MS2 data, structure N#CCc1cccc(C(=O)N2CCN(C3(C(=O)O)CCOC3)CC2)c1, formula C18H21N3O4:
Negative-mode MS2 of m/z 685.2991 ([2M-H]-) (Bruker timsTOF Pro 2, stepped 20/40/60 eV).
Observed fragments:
268.146 28 C16H18N3O-
280.146 6 C17H18N3O-
298.155 3 C17H20N3O2-
342.147 100 C18H20N3O4-
CCS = 269.5
